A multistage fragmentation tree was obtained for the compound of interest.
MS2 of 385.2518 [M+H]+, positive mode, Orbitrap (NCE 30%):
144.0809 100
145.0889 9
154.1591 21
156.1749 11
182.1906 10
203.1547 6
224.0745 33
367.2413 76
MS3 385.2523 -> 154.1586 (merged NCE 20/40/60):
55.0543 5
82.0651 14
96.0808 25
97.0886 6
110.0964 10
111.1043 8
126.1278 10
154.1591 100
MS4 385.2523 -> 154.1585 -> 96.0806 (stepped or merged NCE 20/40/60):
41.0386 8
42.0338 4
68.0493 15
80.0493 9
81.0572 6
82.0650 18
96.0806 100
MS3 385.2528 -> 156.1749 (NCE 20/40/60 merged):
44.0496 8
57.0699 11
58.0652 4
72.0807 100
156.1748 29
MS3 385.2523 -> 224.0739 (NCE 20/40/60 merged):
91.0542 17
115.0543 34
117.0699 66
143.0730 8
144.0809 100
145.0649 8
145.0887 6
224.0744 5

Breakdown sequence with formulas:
C20H37N2O3S+ -(C10H17NO3S)-> C10H20N+ -(C4H10)-> C6H10N+
C20H37N2O3S+ -(C10H15NO3S)-> C10H22N+
C20H37N2O3S+ -(C9H23NO)-> C11H14NO2S+
1. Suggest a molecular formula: C20H36N2O3S
2. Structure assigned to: Ibutilide
3. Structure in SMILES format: CCCCCCCN(CC)CCCC(O)c1ccc(NS(C)(=O)=O)cc1
